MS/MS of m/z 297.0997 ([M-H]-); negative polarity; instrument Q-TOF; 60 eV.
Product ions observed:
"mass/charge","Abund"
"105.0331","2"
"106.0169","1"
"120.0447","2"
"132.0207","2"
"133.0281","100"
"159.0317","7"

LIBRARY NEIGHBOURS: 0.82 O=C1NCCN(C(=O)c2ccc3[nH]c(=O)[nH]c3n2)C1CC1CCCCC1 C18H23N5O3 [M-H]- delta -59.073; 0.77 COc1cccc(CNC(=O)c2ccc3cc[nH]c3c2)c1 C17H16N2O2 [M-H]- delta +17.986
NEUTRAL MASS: 298.1066
CANDIDATE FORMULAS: C15H14N4O3 (+1.3 ppm), C12H18ClF3N2O (+3.4 ppm), C15H17ClF2N2 (+7.2 ppm); 36 CHNOPSFCl formulas within 10 ppm
FORMULA: C15H14N4O3
FRAGMENTS: 159.0317 C7H3N4O-; 133.0281 C8H5O2-
RDBE: 11
GROUPS: amide; methoxy; benzene ring; pyridine; imidazole
SMILES: COc1ccc(CNC(=O)c2cnc3[nH]c(=O)[nH]c3c2)cc1
